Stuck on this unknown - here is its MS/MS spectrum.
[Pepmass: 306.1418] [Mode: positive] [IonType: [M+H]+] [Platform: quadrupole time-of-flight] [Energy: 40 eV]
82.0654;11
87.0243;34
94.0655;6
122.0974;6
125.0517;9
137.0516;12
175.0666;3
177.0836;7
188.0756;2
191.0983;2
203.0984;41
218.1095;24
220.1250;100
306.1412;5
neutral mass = 305.1340
precursor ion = C16H18F2N3O+
fragments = 203.0984 C12H12FN2+, 87.0243 C4H4FO+, 82.0654 C5H8N+
formula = C16H17F2N3O
rdbe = 9
groups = amide; benzene ring; piperidine; imidazole; aryl fluoride
smiles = O=C(C1CC1F)N1CCC(c2nc3c(F)cccc3[nH]2)CC1
name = rac-4-fluoro-2-{1-[(1R,2R)-2-fluorocyclopropanecarbonyl]piperidin-4-yl}-1H-1,3-benzodiazole
